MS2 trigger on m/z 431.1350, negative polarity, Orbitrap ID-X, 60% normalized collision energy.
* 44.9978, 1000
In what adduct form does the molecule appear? [M+HCOO]-. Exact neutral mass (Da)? 386.1366. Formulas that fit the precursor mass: C8H20F5N8O2P (+0.3 ppm), C21H22O7 (+0.6 ppm), C12H19ClF4N8 (+2.8 ppm), C13H20FN8O3P (-3.1 ppm), C16H22F4O6 (+4.0 ppm); 63 CHNOPSFCl formulas within 5 ppm. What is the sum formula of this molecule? C21H22O7. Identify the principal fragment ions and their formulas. 44.9978 CHO2-. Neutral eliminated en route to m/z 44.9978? C21H22O7. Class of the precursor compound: Furanocoumarins. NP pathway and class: Shikimates and Phenylpropanoids / Coumarins / Furocoumarins. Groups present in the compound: ester, alcohol, benzene ring, furan. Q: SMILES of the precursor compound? c1c2occc2c(OCC(OC(=O)C(C)=CC)C(C)(C)O)c2ccc(=O)oc12. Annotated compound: Ostruthol. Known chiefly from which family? Apiaceae.
